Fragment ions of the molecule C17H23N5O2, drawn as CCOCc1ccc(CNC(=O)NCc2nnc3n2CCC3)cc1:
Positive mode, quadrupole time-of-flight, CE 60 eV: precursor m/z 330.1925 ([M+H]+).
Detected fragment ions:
MZ         Rel. Int.  assignment
--------------------------------
77.039     8          C6H5+
82.040     4          C3H4N3+
91.055     6          C7H7+
93.058     5
93.070     5          C7H9+
110.072    46         C5H8N3+
122.072    100        C6H8N3+
165.078    16         C7H9N4O+
